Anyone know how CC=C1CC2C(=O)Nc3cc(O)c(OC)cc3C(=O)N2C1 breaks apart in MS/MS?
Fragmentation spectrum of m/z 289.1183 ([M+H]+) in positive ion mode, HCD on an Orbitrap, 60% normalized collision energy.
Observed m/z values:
m/z 79.0542 / 0.262 C6H7+; 94.0652 / 0.408 C6H8N+; 96.0809 / 0.383 C6H10N+; 106.0288 / 1.000 C6H4NO+; 111.0441 / 0.157; 120.0446 / 0.113 C7H6NO+; 134.0239 / 0.819 C7H4NO2+; 138.0553 / 0.825 C7H8NO2+; 150.0554 / 0.129 C8H8NO2+; 151.0267 / 0.218 C7H5NO3+; 152.0345 / 0.364 C7H6NO3+; 166.0503 / 0.281 C8H8NO3+; 178.0378 / 0.182 C8H6N2O3+; 193.0613 / 0.190 C9H9N2O3+; 194.0453 / 0.705 C9H8NO4+; 213.0667 / 0.149 C12H9N2O2+; 227.0823 / 0.174 C13H11N2O2+; 228.0903 / 0.114 C13H12N2O2+; 241.0616 / 0.154 C13H9N2O3+; 256.0849 / 0.222 C14H12N2O3+.
